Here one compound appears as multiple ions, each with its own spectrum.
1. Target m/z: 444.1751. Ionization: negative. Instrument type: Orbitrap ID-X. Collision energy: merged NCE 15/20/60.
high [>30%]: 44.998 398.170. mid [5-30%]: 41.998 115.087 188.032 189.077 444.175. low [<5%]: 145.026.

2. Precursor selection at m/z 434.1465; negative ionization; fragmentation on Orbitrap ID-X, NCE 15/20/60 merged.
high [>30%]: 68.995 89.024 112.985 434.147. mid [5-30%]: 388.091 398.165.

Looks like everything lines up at 399.1769 from 444.1751 as [M+HCOO]-, 399.1771 from 434.1465 as [M+Cl]- neutral.
Formula	C19H24F3N3O3
Fragments	from the [M+Cl]- precursor, 68.995 CF3-
Smiles	CC(C)N(CC(N)=O)C(=O)C1CCN(C(=O)c2ccc(C(F)(F)F)cc2)CC1
